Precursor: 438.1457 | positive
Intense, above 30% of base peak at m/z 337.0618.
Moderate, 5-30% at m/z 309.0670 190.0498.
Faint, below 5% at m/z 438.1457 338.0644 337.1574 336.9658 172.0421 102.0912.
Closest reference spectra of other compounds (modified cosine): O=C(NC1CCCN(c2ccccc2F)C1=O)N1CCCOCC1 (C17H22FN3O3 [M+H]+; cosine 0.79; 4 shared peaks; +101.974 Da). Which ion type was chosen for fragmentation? [M+H]+. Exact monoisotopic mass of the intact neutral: 437.1387. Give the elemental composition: C23H20FN3O5. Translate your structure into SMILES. O=C(Cn1c(=O)n(-c2ccc(F)cc2)c(=O)c2oc3ccccc3c21)NCC1CCCO1. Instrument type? Orbitrap ID-X. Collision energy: NCE 15%.
